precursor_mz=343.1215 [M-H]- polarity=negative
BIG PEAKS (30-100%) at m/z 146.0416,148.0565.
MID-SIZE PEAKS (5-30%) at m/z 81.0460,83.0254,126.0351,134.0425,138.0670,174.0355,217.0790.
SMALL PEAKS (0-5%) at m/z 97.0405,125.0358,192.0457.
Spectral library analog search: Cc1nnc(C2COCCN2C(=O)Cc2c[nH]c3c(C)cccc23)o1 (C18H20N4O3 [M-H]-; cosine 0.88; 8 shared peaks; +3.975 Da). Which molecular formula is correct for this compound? C17H17FN4O3. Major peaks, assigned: 174.0355 C10H5FNO-; 148.0565 C9H7FN-; 146.0416 C9H5FN-; 138.0670 C6H8N3O-; 134.0425 C8H5FN-; 126.0351 C9H4N-; 83.0254 C3H3N2O-; 81.0460 C4H5N2-. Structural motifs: amide; benzene ring; indole; morpholine; aryl fluoride. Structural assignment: Cc1nnc(C2COCCN2C(=O)Cc2c[nH]c3ccc(F)cc23)o1. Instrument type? Bruker timsTOF Pro 2. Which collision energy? 40 eV. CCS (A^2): 175.6.
